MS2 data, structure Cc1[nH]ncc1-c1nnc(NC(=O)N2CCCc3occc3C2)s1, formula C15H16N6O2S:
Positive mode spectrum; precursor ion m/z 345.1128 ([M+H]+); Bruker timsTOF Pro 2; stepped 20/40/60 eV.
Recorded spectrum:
{"ms2": [[95.0495,0.07,"C6H7O+"],[108.0560,0.14],[136.0759,0.18,"C8H10NO+"],[138.0916,0.20,"C8H12NO+"],[164.0708,0.08,"C9H10NO2+"],[167.0026,0.07,"C5H3N4OS+"],[208.0291,1.00,"C7H6N5OS+"],[345.1134,0.50,"C15H17N6O2S+"]]}
